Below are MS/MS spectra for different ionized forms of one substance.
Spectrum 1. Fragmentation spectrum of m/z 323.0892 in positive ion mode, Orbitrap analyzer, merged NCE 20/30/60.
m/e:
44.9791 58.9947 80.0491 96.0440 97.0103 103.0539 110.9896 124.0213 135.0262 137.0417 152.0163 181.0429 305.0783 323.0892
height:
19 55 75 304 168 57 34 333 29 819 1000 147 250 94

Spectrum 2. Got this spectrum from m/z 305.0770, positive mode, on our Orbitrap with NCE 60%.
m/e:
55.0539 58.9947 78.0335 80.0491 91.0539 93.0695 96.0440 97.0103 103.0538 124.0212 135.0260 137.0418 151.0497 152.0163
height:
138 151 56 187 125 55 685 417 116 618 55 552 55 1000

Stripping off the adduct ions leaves 322.0819 from 323.0892 as [M+H]+, 322.0803 from 305.0770 as [M+H-H2O]+.
- What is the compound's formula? C15H18N2O2S2
- Assigned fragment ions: from the [M+H-H2O]+ precursor, 152.0163 C7H6NOS+, 137.0418 C8H9S+, 124.0212 C6H6NS+, 97.0103 C5H5S+, 96.0440 C5H6NO+
- Which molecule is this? N-{2-hydroxy-2-[(thiophen-3-yl)methyl]propyl}-2-(methylsulfanyl)pyridine-3-carboxamide
- Which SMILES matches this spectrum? CSc1ncccc1C(=O)NCC(C)(O)Cc1ccsc1
